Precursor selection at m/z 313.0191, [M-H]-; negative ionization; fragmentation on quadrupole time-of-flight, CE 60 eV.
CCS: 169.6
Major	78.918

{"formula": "C12H15BrN2O3", "diagnostic_ions": "78.918 = bromide", "smiles": "Brc1ccc(C(=O)NC(C(=O)O)C(C)CC)nc1"}
